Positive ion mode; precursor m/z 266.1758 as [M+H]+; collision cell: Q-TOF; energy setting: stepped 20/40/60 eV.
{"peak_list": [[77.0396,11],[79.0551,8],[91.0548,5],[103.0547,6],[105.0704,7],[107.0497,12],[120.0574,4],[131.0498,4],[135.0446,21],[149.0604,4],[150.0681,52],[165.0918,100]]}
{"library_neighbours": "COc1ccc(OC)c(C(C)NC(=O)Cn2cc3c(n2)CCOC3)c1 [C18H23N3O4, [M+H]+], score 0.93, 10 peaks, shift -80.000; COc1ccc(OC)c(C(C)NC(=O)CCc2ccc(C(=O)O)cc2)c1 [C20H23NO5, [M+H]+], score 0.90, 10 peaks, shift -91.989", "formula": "C15H23NO3", "fragments": "165.0918 C10H13O2+, 150.0681 C9H10O2+, 135.0446 C8H7O2+", "diagnostic_ions": "91.0548 = benzyl/tropylium, 77.0396 = phenyl", "smiles": "N(CC1(CO)CC1)C(C)c1cccc(OC)c1OC"}
